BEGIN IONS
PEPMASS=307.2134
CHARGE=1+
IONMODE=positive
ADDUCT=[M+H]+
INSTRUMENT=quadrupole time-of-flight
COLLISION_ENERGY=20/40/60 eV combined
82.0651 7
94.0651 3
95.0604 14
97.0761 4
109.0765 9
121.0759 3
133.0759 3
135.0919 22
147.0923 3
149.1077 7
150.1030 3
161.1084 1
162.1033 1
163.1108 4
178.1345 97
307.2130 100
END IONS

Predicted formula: C16H26N4O2
Output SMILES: Cc1cc(C2CCCN(CC(=O)NC3CCOCC3)C2)n[nH]1
Common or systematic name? 2-[3-(5-methyl-1H-pyrazol-3-yl)piperidin-1-yl]-N-(oxan-4-yl)acetamide
